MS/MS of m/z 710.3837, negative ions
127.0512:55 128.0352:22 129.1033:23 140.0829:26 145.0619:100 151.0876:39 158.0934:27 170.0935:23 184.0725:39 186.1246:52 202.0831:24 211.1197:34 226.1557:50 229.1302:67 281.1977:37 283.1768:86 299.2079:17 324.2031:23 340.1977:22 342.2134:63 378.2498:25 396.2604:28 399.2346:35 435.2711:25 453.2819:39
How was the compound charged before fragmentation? [M-H]-. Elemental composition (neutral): C31H53N9O10. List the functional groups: carboxylic acid, amide, primary amine, pyrrolidine. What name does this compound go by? Gplgiagq. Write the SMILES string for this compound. CCC(C)C(NC(=O)CNC(=O)C(CC(C)C)NC(=O)C1CCCN1C(=O)CN)C(=O)NC(C)C(=O)NCC(=O)NC(CCC(N)=O)C(=O)O. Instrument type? Orbitrap ID-X. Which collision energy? 45% (normalized).
